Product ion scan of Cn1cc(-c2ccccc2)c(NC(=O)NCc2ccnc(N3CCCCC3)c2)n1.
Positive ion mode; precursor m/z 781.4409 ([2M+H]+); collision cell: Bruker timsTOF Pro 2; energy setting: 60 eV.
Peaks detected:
mass/charge   Rel. Int.       label
-----------------------------------
   174.1029           5   C10H12N3+
   192.1504          23   C11H18N3+
   218.1293          38  C12H16N3O+
   391.2221         100  C22H27N6O+
